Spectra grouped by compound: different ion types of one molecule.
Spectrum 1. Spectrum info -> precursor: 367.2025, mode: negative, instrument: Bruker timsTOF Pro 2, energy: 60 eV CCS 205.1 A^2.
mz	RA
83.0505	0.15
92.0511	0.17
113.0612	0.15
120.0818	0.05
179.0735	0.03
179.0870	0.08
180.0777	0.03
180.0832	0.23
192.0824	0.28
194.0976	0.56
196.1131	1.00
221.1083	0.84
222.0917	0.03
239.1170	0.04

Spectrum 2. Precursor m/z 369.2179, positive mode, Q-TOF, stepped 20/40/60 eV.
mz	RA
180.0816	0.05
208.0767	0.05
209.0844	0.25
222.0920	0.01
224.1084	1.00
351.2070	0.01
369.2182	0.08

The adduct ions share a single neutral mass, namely 368.2098 from 367.2025 as [M-H]-; 368.2106 from 369.2179 as [M+H]+.
{"formula": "C22H28N2O3", "fragments": "from the [M-H]- precursor, 221.1083 C15H13N2-; 196.1131 C14H14N-; 194.0976 C14H12N-; 192.0824 C14H10N-; 180.0832 C13H10N-", "smiles": "c1(Nc2cccc(C)c2C)ccccc1C(=O)NCC1(CO)CCOCC1"}
